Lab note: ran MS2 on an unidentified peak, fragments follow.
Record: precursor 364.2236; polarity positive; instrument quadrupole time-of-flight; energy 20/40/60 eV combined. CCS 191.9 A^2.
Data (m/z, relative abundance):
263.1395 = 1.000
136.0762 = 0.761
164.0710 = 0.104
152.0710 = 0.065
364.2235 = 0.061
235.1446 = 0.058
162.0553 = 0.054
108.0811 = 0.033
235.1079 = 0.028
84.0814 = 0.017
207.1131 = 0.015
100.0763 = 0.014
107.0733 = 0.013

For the [M+H]+ case the neutral comes to 364.2236 - 1.0073 = 363.2163 Da.
Candidates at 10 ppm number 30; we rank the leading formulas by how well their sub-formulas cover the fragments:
C19H29N3O4 +1.4 ppm, 100%
C12H29N9O2S -0.5 ppm, 92%
C12H26FN9O3 +5.7 ppm, 91%
C13H30N7O3P +4.3 ppm, 88%
Selected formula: C19H29N3O4 (error +1.4 ppm, RDBE 7).
Peak-by-peak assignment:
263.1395 C14H19N2O3+, loss of C5H11NO
235.1446 C13H19N2O2+, loss of C6H11NO2
164.0710 C9H10NO2+, loss of C10H20N2O2
162.0553 C9H8NO2+, loss of C10H22N2O2
136.0762 C8H10NO+, loss of C11H20N2O3
ID: Cc1cn(C)c(CC(=O)N2CCC(C)(O)C2)c1C(=O)N1CCC(C)(O)C1  FORMULA: C19H29N3O4
